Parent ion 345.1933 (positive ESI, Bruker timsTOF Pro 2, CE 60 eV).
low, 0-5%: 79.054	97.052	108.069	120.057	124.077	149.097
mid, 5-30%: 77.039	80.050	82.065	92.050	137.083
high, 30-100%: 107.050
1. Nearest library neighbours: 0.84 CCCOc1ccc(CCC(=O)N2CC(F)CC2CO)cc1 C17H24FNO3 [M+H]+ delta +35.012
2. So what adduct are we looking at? [M+H]+
3. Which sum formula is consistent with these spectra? C18H24N4O3
4. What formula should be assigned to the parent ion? C18H25N4O3+
5. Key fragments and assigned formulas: 149.097 C10H13O+; 137.083 C6H9N4+; 120.057 C6H6N3+; 107.050 C7H7O+; 92.050 C6H6N+; 82.065 C5H8N+; 80.050 C5H6N+; 77.039 C6H5+
6. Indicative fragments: 77.039 = phenyl
7. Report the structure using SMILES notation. COC1CN(C(=O)Cc2cccc(OC(C)C)c2)CC1c1c[nH]nn1
8. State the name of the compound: 1-[(3S,4S)-3-methoxy-4-(1H-1,2,3-triazol-4-yl)pyrrolidin-1-yl]-2-[3-(propan-2-yloxy)phenyl]ethan-1-one
